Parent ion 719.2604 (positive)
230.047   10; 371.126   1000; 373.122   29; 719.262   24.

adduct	[2M+Na]+
formula	C17H21ClN4O2
instrument	Bruker timsTOF Pro 2
collision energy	20/40/60 eV combined
ccs	255.2
